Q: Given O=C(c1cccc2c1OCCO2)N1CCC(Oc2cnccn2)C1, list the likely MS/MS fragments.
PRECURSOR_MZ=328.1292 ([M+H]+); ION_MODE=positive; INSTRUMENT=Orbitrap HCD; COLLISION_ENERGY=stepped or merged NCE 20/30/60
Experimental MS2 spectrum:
m/z 79.0539 4%, 107.0125 9%, 107.0488 8%, 121.0282 3%, 135.0439 3%, 163.0389 100%, 232.0971 7%, 328.1293 17%
